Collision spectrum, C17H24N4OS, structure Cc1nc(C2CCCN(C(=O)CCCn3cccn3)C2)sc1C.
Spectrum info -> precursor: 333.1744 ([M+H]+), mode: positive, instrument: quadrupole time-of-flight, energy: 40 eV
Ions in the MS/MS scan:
m/z 109.0765, 0.12 | 126.0377, 0.08 | 137.0715, 0.52 | 138.0919, 0.32 | 180.0851, 0.25 | 223.0902, 0.13 | 265.1378, 1.00 | 267.1358, 0.08
CCS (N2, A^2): 168.9
